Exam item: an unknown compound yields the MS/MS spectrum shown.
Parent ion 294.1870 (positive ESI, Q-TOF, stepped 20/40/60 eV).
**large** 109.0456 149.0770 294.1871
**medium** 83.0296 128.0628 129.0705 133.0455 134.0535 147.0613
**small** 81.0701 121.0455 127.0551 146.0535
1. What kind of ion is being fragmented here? [M+H]+
2. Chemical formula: C17H24FNO2
3. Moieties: alcohol; secondary amine; benzene ring; aryl fluoride
4. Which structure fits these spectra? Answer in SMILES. O1CCC(CCO)(CNC2CC(c3ccc(F)cc3)C2)C1
